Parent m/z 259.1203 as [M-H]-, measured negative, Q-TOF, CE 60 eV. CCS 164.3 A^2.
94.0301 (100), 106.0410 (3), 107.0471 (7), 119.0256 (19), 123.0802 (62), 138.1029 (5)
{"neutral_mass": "260.1273", "formula": "C13H16N4O2", "precursor_ion": "C13H15N4O2-", "smiles": "CCCc1cc(NC(=O)c2ncccc2O)n(C)n1"}
